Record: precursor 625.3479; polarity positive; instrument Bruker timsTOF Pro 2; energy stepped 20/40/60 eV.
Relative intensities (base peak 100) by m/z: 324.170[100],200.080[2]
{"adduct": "[2M+Na]+", "neutral_mass": "301.1790", "formula": "C17H23N3O2", "smiles": "N#CCCCOc1cccnc1NC(=O)CCC1CCCC1"}
